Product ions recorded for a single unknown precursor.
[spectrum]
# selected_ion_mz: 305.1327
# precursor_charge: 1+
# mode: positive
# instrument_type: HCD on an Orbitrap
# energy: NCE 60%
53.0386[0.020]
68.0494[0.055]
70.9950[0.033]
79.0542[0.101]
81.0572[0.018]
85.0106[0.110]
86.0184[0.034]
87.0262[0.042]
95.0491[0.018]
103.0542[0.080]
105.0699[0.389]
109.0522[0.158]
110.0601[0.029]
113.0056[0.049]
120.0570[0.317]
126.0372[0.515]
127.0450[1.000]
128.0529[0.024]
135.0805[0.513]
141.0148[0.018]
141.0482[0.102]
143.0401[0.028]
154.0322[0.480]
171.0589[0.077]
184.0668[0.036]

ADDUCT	[M+H]+
NEUTRAL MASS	304.1245
PRECURSOR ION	C16H21N2O2S+
FRAGMENTS	154.0322 C7H8NOS+, 141.0482 C6H9N2S+, 135.0805 C9H11O+, 127.0450 C6H9NS+, 126.0372 C6H8NS+, 120.0570 C8H8O+, 105.0699 C8H9+, 79.0542 C6H7+
FORMULA	C16H20N2O2S
RDBE	8
GROUPS	amide; methoxy; benzene ring; thiazole
SMILES	COc1ccc(CCNC(=O)Cc2sc(C)nc2C)cc1
